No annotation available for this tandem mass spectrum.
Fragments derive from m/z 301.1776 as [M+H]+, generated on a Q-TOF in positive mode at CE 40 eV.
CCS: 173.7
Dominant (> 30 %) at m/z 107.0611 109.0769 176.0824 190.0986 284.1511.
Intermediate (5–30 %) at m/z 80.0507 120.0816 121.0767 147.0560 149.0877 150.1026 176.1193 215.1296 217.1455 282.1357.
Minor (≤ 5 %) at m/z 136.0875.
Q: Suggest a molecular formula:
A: C15H20N6O
Q: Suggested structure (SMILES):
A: Cc1cnc(CN2CCCC(c3cc(C(N)=O)[nH]n3)C2)cn1
